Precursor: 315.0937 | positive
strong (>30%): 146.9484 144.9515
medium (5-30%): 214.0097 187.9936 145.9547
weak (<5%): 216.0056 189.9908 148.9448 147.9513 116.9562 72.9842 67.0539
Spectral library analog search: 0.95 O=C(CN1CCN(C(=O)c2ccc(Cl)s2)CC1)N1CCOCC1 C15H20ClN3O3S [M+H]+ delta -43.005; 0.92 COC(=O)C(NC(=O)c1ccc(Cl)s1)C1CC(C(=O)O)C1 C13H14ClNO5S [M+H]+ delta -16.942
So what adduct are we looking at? [M+H]+
Which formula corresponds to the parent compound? C14H19ClN2O2S
Determine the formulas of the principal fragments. 214.0097 C9H9ClNOS+, 187.9936 C7H7ClNOS+, 144.9515 C5H2ClOS+
In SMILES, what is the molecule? O=C(c1ccc(Cl)s1)N1CCN(C2CCCC2O)CC1
Assigned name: 2-[4-(5-chlorothiophene-2-carbonyl)piperazin-1-yl]cyclopentan-1-ol
MS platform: Bruker timsTOF Pro 2
Collision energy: 40 eV
CCS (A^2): 175.0
